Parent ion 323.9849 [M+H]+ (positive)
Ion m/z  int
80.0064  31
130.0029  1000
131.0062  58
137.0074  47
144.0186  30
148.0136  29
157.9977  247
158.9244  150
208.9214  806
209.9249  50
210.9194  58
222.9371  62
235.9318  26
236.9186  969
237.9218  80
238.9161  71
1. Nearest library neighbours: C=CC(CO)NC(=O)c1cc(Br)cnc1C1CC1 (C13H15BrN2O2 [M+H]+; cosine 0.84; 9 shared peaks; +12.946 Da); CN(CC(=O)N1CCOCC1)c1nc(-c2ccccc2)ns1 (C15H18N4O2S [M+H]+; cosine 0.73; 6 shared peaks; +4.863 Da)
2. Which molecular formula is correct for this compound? C11H9BrF3NO2
3. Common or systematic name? 4-bromo-2,3,6-trifluoro-N-(oxolan-3-yl)benzamide
4. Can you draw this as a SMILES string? O=C(NC1CCOC1)c1c(F)cc(Br)c(F)c1F
5. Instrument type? Bruker timsTOF Pro 2
6. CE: 60 eV
7. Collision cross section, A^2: 155.9
